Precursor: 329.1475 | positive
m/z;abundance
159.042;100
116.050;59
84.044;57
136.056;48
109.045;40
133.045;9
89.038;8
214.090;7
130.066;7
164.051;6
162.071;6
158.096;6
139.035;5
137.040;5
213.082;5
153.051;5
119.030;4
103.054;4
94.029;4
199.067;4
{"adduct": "[M+H]+", "neutral_mass": "328.1399", "candidate_formulas": "C16H19F3N2O2 (+1.1 ppm), C12H29N2O2PS2 (-1.8 ppm), C21H22ClF (+2.5 ppm), C12H26Cl2N4O2 (-9.3 ppm); 51 CHNOPSFCl formulas within 10 ppm", "formula": "C16H19F3N2O2", "fragments": "158.096 C11H12N+; 153.051 C9H7F2+; 109.045 C7H6F+; 94.029 C5H4NO+; 84.044 C4H6NO+", "smiles": "CC(C)(CNC(=O)C1CCC(=O)N1)c1cccc(C(F)(F)F)c1", "instrument": "Bruker timsTOF Pro 2", "collision_energy": "60 eV", "ccs": "169.9"}
